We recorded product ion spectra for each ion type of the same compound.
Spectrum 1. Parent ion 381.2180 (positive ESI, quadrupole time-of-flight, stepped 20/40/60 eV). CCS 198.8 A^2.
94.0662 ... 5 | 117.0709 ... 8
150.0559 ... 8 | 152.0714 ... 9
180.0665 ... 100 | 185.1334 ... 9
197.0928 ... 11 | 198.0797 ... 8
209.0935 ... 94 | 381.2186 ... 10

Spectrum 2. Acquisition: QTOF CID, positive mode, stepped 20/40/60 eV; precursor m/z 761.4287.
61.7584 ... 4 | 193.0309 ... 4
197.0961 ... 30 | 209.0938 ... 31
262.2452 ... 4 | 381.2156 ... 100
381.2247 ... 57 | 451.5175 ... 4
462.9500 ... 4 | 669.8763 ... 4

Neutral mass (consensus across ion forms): 380.2107 from 381.2180 as [M+H]+, 380.2107 from 761.4287 as [2M+H]+
FORMULA: C23H28N2O3
FRAGMENTS: from the [M+H]+ precursor, 209.0935 C10H13N2O3+, 197.0928 C9H13N2O3+, 185.1334 C14H17+, 180.0665 C9H10NO3+, 152.0714 C8H10NO2+
SMILES: O=C(c1coc(C2CCOCC2)n1)N1CC2(CCCCC2)C1c1ccccc1
